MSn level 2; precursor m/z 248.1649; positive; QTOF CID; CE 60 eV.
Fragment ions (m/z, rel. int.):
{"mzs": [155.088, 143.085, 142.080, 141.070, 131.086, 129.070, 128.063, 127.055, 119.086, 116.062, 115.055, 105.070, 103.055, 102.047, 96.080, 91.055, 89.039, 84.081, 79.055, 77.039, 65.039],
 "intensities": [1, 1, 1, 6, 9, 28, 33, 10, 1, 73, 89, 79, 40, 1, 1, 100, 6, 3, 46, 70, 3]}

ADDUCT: [M+H]+
FORMULA: C15H21NO2
SMILES: Cc1cccc(C2CCCCCN2CC(=O)O)c1
